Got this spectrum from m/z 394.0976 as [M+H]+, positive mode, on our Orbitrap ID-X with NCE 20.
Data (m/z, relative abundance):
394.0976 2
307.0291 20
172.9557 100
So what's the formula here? C20H21Cl2NO3. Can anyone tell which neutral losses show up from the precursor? C4H9NO (morpholine) to 307.0291. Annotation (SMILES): Cc1cc(OC(=O)c2ccc(Cl)cc2Cl)c(C)cc1CN1CCOCC1.
